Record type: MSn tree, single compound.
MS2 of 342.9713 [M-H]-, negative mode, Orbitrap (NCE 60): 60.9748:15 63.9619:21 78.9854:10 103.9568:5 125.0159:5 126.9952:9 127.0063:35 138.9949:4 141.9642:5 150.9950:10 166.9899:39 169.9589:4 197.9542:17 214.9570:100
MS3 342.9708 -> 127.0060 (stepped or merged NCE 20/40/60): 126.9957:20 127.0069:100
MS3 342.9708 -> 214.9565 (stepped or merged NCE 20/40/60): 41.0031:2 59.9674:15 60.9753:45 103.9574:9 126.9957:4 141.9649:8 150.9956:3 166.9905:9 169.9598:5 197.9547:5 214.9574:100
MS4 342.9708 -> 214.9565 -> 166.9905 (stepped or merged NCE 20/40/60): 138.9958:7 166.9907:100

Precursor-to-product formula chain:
C13H9Cl2N2O3S- -(C8H5ClO3S)-> C5H4ClN2-
C13H9Cl2N2O3S- -(C5H5ClN2)-> C8H4ClO3S- -(OS)-> C8H4ClO2-
FORMULA: C13H10Cl2N2O3S
SMILES: O=C(CS(=O)(=O)c1ccc(Cl)cc1)Nc1ccc(Cl)cn1
